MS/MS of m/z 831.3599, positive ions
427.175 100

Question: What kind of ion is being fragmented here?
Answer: [2M+Na]+
Question: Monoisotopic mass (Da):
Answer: 404.1848
Question: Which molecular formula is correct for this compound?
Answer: C23H24N4O3
Question: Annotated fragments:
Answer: 427.175 C23H24N4NaO3+
Question: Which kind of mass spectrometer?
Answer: Bruker timsTOF Pro 2
Question: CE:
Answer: 40 eV
Question: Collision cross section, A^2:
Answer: 281.0
